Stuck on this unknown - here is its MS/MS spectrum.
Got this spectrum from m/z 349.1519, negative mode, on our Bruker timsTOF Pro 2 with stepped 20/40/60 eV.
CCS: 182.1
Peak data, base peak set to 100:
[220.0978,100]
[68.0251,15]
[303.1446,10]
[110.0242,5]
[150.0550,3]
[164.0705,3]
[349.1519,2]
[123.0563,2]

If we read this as [M+HCOO]-, the neutral should be 349.1519 - 44.9982 = 304.1537 Da.
The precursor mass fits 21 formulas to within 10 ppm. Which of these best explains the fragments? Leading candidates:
C15H20N4O3 +0.5 ppm, 100%
C13H17FN8 -7.6 ppm, 100%
C15H20F4N2 -8.4 ppm, 100%
C11H16N10O +9.3 ppm, 100%
Both C15H20N4O3 and C13H17FN8 annotate the same product ions, yet the formula is C15H20N4O3 (+0.5 ppm, RDBE 8).
Fragment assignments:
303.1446 C15H19N4O3-, loss of formic acid from the adduct (CH2O2)
220.0978 C12H14NO3-, loss of C4H7N3O2
150.0550 C8H8NO2-, loss of C8H13N3O3
110.0242 C5H4NO2-, loss of C11H17N3O3
68.0251 C2H2N3-, loss of C14H19NO5
Result: 1-[2-(propan-2-yl)furan-3-carbonyl]-3-[(1H-1,2,3-triazol-1-yl)methyl]pyrrolidin-3-ol | C15H20N4O3 | CC(C)c1occc1C(=O)N1CCC(O)(Cn2ccnn2)C1
